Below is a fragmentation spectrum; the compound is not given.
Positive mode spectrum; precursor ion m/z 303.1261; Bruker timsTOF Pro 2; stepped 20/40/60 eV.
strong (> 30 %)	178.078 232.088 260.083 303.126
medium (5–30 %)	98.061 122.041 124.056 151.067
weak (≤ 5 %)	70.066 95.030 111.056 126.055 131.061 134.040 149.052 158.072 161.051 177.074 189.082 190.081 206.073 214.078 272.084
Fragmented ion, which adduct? [M+H]+
Give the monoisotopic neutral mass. 302.1179
Chemical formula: C15H15FN4O2
Groups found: amide; lactam; benzene ring; pyrazole; aryl fluoride
Annotated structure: CN1CC(C(=O)Nc2cnn(-c3ccccc3F)c2)CC1=O
